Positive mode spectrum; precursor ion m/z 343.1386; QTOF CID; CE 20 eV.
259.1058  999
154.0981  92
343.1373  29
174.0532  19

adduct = [M+H]+
formula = C15H17F3N4O2
fragments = 259.1058 C12H14F3N2O+
smiles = CCN(CC(=O)Nc1ccccc1C(F)(F)F)Cc1nc(C)no1
